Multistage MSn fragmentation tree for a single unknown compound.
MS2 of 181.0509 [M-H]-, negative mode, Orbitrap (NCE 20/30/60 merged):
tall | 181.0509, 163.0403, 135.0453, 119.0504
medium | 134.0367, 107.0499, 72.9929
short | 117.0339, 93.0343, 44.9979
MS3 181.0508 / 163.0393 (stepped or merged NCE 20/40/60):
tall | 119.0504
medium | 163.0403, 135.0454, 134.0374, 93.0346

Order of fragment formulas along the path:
C9H9O4-, minus H2O gives C9H7O3-
{"formula": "C9H10O4", "class": "Phenylpropanoids and polyketides > Phenylpropanoic acids", "name": "(+-)-3-(4-Hydroxyphenyl)lactic acid", "smiles": "O=C(O)C(O)Cc1ccc(O)cc1"}
